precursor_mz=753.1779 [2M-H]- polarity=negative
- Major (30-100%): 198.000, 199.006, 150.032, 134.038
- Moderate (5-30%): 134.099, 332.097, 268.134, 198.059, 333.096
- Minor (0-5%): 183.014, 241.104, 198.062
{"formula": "C18H19NO6S", "precursor_ion": "C36H37N2O12S2-", "fragments": "332.097 C17H18NO4S-; 199.006 C8H7O4S-; 150.032 C8H6O3-; 134.099 C9H12N-; 134.038 C8H6O2-", "smiles": "Cc1cc(C)cc(N(C)S(=O)(=O)c2cc3c(c(C(=O)O)c2)OCCO3)c1", "instrument": "Bruker timsTOF Pro 2", "collision_energy": "60 eV", "ccs": "258.0"}
